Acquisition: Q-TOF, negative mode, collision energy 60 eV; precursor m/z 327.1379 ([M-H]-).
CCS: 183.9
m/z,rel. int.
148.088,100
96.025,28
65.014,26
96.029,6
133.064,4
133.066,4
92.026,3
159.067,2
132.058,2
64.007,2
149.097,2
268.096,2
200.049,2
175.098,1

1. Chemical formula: C16H17FN6O
2. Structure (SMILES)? CC(C)(C)c1cc(C(=O)NCc2ccnc(F)c2)nc2ncnn12
